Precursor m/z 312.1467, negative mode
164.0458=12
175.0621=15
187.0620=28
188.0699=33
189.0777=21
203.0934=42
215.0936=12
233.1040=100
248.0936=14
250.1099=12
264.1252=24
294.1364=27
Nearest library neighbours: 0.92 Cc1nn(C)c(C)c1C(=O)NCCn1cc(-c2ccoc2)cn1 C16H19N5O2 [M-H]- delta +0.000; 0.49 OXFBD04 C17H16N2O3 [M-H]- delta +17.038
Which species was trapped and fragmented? [M-H]-
Formulas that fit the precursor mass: C16H19N5O2 (+0.3 ppm), C8H21ClFN9O (-0.6 ppm), C16H27NOS2 (+1.8 ppm), C15H23NO6 (+4.6 ppm), C14H24N3O3P (-5.0 ppm); 13 CHNOPSFCl formulas within 5 ppm
Neutral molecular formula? C16H19N5O2
Suggested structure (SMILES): Cc1nc(N2CCOCC2)nc(C)c1NC(=O)c1ccncc1
MS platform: Orbitrap ID-X
Collision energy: NCE 60
